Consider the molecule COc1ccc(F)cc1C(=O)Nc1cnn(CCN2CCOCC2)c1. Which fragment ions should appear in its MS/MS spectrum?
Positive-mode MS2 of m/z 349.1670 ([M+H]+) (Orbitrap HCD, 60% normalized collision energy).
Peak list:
42.0337 [12%] "C2H4N+"
45.0333 [3%] "C2H5O+"
58.0649 [2%] "C3H8N+"
68.0492 [2%] "C4H6N+"
70.0648 [45%] "C4H8N+"
84.0804 [17%] "C5H10N+"
86.0961 [5%] "C5H12N+"
114.0910 [100%] "C6H12NO+"
153.0343 [2%] "C8H6FO2+"
